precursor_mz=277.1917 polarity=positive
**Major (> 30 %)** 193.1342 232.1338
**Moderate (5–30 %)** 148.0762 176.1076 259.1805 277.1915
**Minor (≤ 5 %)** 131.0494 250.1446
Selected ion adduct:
[M+H]+
Which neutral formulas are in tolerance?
C16H24N2O2 (+2.3 ppm), C14H29O3P (-3.6 ppm), C15H29ClO2 (-4.3 ppm), C9H21FN8O (+7.9 ppm), C13H28N2O2S (-9.9 ppm); 8 CHNOPSFCl formulas within 10 ppm
Proposed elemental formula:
C16H24N2O2
Assigned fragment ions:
259.1805 C16H23N2O+, 232.1338 C14H18NO2+, 193.1342 C11H17N2O+, 176.1076 C11H14NO+, 148.0762 C9H10NO+
Structural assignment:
CCC(C)C(=O)NCCc1cccc(C(=O)N(C)C)c1
What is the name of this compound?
N,N-dimethyl-3-[2-(2-methylbutanamido)ethyl]benzamide
Instrument:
Bruker timsTOF Pro 2
Collision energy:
20 eV
CCS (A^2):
163.3
